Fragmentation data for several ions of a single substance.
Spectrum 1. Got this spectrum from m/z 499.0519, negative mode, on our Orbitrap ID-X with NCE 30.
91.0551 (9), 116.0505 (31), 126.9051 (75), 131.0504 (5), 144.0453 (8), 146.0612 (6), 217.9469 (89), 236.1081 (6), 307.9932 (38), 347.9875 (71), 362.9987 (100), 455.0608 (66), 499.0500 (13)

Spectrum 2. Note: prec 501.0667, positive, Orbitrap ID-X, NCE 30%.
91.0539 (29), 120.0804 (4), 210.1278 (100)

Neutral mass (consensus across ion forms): 500.0592 from 499.0519 as [M-H]-, 500.0594 from 501.0667 as [M+H]+
- Formula: C23H21IN2O3
- MS2 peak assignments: from the [M+H]+ precursor, 210.1278 C15H16N+, 120.0804 C8H10N+, 91.0539 C7H7+
- Propose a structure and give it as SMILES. O=C(O)c1cc(I)ccc1NC(=O)C(Cc1ccccc1)NCc1ccccc1
